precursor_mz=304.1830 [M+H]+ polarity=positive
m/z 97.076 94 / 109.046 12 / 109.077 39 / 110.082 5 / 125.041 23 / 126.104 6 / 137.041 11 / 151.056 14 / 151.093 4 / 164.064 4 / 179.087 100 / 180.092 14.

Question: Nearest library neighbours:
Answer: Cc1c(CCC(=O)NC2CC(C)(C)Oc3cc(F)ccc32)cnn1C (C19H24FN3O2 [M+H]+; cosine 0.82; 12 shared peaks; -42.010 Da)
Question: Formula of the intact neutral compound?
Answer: C17H22FN3O
Question: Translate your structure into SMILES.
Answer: Cc1cc(CNC2CC(C)(C)Oc3cc(F)ccc32)n(C)n1
Question: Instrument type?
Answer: Bruker timsTOF Pro 2
Question: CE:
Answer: 40 eV
